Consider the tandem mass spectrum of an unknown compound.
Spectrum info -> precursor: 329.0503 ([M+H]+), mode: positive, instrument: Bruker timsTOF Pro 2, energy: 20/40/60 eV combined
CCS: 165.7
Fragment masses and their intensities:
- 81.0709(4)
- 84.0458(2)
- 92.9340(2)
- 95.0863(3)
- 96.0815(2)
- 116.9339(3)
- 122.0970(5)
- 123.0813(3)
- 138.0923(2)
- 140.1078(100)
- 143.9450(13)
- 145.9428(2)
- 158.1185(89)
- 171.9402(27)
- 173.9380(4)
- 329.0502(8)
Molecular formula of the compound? C13H17BrN2O3
Which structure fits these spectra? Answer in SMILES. O=C(O)CCC1CCCCN1C(=O)c1cc(Br)c[nH]1
